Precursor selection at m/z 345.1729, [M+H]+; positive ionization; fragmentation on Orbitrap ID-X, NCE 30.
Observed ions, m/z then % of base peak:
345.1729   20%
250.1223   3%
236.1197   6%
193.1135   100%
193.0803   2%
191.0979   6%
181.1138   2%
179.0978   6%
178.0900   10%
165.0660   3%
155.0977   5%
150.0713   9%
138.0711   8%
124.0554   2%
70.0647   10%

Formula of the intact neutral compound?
C18H21FN4O2
Detected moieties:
amide, tertiary amine, aniline nitrogen, benzene ring, piperazine, furan, aryl fluoride
Best-matching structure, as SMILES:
CC(=NNC(=O)CN1CCN(c2ccc(F)cc2)CC1)c1ccco1
Q: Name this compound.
2-[4-(4-fluorophenyl)-1-piperazinyl]-N'-[1-(2-furyl)ethylidene]acetohydrazide
